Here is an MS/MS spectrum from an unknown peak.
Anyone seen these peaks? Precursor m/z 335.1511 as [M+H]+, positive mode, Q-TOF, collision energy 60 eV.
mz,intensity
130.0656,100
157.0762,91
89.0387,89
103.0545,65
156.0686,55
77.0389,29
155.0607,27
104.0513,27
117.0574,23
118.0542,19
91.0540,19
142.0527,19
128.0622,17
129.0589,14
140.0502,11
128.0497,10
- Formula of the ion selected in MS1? C19H19N4O2+
- Note: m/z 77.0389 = C6H5+
- Which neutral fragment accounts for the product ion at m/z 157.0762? C9H10N2O2
- Formula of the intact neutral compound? C19H18N4O2
- Write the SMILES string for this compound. Cc1cccc(NC(=O)C(=O)NCc2cccc(-n3cccn3)c2)c1
